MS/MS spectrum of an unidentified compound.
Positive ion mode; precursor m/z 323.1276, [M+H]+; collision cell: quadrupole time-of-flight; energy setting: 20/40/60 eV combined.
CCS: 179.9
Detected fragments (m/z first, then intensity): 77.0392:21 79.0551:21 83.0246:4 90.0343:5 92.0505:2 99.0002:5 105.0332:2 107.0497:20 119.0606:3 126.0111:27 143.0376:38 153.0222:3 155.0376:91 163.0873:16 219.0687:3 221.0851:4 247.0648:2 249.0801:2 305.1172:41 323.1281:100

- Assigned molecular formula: C15H19ClN4O2
- Output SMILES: Cc1noc(C2CC(O)C(CNc3nccc(C)c3Cl)C2)n1
- Identified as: (1R,2R,4S)-2-{[(3-chloro-4-methylpyridin-2-yl)amino]methyl}-4-(3-methyl-1,2,4-oxadiazol-5-yl)cyclopentan-1-ol
